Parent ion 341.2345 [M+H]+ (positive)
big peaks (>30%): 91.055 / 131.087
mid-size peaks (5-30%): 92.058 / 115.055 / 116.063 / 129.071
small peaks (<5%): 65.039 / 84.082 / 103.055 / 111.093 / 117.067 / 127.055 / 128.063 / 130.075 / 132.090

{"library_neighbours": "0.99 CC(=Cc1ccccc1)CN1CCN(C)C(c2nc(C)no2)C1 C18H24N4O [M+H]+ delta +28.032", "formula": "C20H28N4O", "fragments": "131.087 C10H11+; 129.071 C10H9+; 116.063 C9H8+; 115.055 C9H7+; 91.055 C7H7+", "smiles": "c1(C(C)N2CCN(CC(C)=Cc3ccccc3)CC2)nc(CC)no1", "name": "1-[1-(3-ethyl-1,2,4-oxadiazol-5-yl)ethyl]-4-(2-methyl-3-phenylprop-2-en-1-yl)piperazine", "instrument": "Bruker timsTOF Pro 2", "collision_energy": "60 eV", "ccs": "192.4"}
